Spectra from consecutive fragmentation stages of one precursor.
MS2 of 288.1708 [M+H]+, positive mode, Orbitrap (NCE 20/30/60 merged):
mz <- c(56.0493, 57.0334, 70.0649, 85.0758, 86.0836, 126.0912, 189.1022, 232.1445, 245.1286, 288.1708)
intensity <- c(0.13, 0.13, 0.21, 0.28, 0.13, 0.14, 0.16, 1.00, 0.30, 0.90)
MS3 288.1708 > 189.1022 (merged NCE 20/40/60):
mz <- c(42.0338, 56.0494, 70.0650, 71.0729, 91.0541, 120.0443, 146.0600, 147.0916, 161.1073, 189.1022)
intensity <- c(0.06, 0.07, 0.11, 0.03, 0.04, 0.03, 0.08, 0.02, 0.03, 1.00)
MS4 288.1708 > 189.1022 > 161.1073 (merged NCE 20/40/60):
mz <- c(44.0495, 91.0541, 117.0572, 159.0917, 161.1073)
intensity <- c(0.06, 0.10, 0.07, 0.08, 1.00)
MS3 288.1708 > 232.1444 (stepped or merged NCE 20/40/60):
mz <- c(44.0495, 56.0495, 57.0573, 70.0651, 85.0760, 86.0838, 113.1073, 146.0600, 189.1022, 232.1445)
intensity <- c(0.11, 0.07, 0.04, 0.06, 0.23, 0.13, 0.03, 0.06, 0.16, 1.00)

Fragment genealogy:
C16H22N3O2+ -(C5H9NO)-> C11H13N2O+ -(CO)-> C10H13N2+
C16H22N3O2+ -(C3H4O)-> C13H18N3O+
{"formula": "C16H21N3O2", "smiles": "CCC(=O)N1CCN(CCOc2ccccc2C#N)CC1"}
